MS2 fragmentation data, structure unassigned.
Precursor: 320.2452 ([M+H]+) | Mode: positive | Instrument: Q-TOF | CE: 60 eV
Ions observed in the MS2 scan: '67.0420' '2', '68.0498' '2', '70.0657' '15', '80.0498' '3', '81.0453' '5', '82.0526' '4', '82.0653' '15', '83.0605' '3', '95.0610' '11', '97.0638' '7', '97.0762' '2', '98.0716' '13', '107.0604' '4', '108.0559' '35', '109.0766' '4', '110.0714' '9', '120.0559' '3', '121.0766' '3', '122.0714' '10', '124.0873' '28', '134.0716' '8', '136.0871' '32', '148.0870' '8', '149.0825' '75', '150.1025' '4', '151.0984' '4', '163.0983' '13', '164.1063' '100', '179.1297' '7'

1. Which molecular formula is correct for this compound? C17H29N5O
2. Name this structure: 1-(2-ethylpiperidin-1-yl)-2-[4-(5-methyl-1H-pyrazol-3-yl)piperazin-1-yl]ethan-1-one
3. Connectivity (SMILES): C(C)C1CCCCN1C(=O)CN1CCN(c2cc(C)[nH]n2)CC1
